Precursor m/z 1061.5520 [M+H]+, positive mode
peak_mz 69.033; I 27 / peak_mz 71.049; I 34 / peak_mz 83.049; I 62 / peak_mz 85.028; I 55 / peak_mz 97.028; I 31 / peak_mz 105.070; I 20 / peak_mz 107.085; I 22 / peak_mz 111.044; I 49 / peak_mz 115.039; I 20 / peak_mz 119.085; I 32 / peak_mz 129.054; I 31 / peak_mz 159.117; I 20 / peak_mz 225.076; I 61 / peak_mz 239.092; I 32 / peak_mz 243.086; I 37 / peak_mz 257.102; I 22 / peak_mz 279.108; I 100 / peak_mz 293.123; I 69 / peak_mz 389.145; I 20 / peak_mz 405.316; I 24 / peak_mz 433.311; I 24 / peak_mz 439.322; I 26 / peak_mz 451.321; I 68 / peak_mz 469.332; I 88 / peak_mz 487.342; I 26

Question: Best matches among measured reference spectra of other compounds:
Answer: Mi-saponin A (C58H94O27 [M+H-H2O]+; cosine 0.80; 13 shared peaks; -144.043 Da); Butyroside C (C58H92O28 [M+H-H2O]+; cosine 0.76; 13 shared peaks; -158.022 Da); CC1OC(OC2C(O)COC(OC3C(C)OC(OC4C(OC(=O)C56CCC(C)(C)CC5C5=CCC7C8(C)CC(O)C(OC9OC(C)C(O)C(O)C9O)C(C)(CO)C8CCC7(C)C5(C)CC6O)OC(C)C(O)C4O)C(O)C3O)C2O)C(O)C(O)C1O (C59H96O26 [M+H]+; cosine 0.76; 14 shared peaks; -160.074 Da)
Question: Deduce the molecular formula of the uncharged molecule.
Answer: C52H84O22
Question: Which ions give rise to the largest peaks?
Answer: 469.332 C30H45O4+; 293.123 C12H21O8+; 279.108 C11H19O8+
Question: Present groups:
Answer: ester, alcohol, glycoside
Question: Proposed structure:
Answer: CC1OC(OC2C(O)COC(OC3C(C)OC(OC4C(OC(=O)C56CCC(C)(C)CC5C5=CCC7C8(C)CC(O)C(O)C(C)(CO)C8C(O)CC7(C)C5(C)CC6)OCC(O)C4O)C(O)C3O)C2O)C(O)C(O)C1O
Question: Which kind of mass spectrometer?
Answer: Orbitrap ID-X
Question: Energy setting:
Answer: merged NCE 15/20/60
